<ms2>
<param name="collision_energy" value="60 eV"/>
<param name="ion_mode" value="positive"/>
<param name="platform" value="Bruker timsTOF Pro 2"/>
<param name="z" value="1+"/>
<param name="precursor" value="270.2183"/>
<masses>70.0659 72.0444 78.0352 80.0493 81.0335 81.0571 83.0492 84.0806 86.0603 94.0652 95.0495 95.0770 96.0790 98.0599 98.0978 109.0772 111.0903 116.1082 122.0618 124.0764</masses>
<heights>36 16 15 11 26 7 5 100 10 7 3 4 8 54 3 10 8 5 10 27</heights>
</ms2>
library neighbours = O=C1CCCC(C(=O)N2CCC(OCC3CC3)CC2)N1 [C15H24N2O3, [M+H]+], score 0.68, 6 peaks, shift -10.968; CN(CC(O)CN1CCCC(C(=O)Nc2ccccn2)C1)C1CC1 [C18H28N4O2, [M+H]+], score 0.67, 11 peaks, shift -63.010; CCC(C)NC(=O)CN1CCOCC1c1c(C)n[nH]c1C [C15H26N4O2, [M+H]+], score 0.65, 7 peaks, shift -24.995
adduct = [M+H]+
candidate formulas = C14H27N3O2 (+2.6 ppm), C7H24FN9O (+8.3 ppm)
formula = C14H27N3O2
fragments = 124.0764 C7H10NO+, 98.0599 C5H8NO+, 84.0806 C5H10N+, 81.0335 C5H5O+, 70.0659 C4H8N+
rdbe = 3
smiles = CNC1CC(C(=O)NCCN2CCOC(C)(C)C2)C1
